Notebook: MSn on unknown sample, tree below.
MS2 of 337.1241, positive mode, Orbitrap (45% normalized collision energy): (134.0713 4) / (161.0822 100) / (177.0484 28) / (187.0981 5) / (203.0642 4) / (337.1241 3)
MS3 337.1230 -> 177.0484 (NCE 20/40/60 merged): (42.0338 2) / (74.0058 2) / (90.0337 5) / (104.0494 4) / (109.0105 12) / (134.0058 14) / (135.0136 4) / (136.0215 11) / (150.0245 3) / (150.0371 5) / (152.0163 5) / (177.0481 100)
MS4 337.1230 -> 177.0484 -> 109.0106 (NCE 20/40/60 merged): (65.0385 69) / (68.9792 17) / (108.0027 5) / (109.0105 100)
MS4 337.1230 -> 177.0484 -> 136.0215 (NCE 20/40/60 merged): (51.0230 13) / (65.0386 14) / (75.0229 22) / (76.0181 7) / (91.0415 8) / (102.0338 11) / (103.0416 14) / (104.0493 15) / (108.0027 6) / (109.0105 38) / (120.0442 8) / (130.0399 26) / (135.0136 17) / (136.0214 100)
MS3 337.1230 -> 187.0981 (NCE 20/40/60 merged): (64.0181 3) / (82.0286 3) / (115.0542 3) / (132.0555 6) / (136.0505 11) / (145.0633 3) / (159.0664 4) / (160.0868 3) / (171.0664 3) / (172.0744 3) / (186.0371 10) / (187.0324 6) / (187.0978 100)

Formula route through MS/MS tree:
C17H17N6S+ -(C8H8N4)-> C9H9N2S+ -(C2H3N)-> C7H6NS+
C17H17N6S+ -(C7H6N2S)-> C10H11N4+
Question: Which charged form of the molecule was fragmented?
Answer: [M+H]+
Question: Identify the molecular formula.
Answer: C17H16N6S
Question: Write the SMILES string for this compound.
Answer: c1ccc2c(N3CCN(c4nccn5nccc45)CC3)nsc2c1
